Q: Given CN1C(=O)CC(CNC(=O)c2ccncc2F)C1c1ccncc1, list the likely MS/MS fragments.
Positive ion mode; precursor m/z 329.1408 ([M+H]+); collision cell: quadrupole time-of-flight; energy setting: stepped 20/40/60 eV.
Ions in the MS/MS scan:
80.0495 : 376,
82.0652 : 35,
96.0249 : 70,
105.0453 : 23,
110.0606 : 191,
117.0578 : 32,
118.0659 : 32,
120.0810 : 45,
121.0786 : 21,
124.0199 : 205,
130.0655 : 92,
132.0777 : 45,
146.0609 : 33,
147.0921 : 22,
161.0714 : 24,
161.1078 : 38,
177.1029 : 85,
189.1028 : 99,
329.1417 : 1000
